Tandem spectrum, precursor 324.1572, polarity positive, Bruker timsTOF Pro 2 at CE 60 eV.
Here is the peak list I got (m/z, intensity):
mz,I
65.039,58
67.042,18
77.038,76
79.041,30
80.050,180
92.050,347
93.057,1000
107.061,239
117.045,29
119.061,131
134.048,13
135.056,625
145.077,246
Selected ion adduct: [M+H]+
Neutral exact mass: 323.1495
Formula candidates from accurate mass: C16H17N7O (+1.4 ppm), C15H30ClNS2 (-2.8 ppm), C18H23F2NS (-6.2 ppm), C13H21N7OS (-9.0 ppm); 37 CHNOPSFCl formulas within 10 ppm
Elemental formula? C16H17N7O
What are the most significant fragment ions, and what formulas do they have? 135.056 C7H7N2O+; 107.061 C6H7N2+; 93.057 C6H7N+; 92.050 C6H6N+; 80.050 C5H6N+
Can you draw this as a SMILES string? c1cc(CNC(=O)NC(C)c2nnnn2-c2ccccc2)ccn1
Name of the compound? 3-[1-(1-phenyl-1H-1,2,3,4-tetrazol-5-yl)ethyl]-1-[(pyridin-4-yl)methyl]urea
